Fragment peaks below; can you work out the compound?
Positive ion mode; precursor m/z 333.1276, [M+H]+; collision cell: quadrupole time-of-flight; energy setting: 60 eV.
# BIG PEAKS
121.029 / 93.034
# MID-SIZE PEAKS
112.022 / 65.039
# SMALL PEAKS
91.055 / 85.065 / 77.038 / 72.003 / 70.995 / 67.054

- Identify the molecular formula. C17H20N2O3S
- Compound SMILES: Cc1csc(CNC(=O)c2cccc(OCC3CCCO3)c2)n1
